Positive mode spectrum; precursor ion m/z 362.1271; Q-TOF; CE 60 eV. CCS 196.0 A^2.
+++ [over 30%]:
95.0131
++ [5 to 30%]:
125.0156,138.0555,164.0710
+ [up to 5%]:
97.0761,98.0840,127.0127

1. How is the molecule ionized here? [M+H]+
2. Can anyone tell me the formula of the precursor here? C18H21ClN3O3+
3. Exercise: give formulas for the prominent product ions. 164.0710 C9H10NO2+, 138.0555 C7H8NO2+, 125.0156 C7H6Cl+, 98.0840 C5H10N2+, 95.0131 C5H3O2+
4. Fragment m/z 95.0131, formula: C5H3O2+
5. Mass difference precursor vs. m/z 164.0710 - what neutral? C9H11ClN2O
6. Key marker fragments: 125.0156 = chlorobenzyl
7. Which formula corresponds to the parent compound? C18H20ClN3O3
8. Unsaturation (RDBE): 10
9. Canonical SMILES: O=C(CN1CCN(C(=O)c2ccco2)CC1)NCc1ccc(Cl)cc1
